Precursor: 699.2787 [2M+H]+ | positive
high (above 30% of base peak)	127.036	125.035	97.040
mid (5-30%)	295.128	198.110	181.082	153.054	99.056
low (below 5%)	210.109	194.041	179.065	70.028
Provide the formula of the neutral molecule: C16H17F2N5O2. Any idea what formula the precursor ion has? C32H35F4N10O4+. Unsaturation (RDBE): 10. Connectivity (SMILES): NC(=O)Cn1cc(C(=O)NCC2(c3c(F)cccc3F)CCC2)nn1. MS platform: Bruker timsTOF Pro 2. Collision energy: 60 eV. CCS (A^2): 249.2.
